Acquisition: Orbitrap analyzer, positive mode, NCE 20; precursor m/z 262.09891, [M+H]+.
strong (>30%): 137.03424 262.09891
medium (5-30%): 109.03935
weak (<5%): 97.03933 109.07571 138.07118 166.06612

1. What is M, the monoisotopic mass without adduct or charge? 261.0914
2. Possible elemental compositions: C5H14ClF2N7O (0.0 ppm), C13H12FN3O2 (+1.1 ppm), C8H13ClFN7 (+4.3 ppm); 9 CHNOPSFCl formulas within 5 ppm
3. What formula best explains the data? C13H12FN3O2
4. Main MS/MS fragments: 137.03424 C6H5N2O2+; 109.03935 C5H5N2O+; 97.03933 C4H5N2O+
5. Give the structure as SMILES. Cc1cc(NC(=O)Cn2cccnc2=O)ccc1F
